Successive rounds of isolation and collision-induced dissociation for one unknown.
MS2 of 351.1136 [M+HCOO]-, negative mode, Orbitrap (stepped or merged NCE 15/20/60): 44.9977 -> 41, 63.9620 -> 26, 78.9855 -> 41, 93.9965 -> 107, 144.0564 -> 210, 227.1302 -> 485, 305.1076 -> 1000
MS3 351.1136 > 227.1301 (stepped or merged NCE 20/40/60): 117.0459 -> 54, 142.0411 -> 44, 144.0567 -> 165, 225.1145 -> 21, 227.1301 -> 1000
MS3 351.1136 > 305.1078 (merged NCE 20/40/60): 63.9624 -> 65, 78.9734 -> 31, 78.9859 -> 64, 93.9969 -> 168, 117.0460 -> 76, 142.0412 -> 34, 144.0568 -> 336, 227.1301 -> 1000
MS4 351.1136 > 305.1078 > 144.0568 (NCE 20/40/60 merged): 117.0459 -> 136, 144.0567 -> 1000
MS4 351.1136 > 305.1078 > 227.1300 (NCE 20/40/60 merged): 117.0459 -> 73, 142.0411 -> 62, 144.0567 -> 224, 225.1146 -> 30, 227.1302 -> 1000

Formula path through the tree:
C15H19N4O4S- -(C2H4O4S)-> C13H15N4-
C15H19N4O4S- -(CH2O2)-> C14H17N4O2S- -(C6H11NO2S)-> C8H6N3-
C15H19N4O4S- -(CH2O2)-> C14H17N4O2S- -(CH2O2S)-> C13H15N4-
Formula: C14H18N4O2S
Smiles: CS(=O)(=O)N1CCC(CNc2ncnc3ccccc23)C1
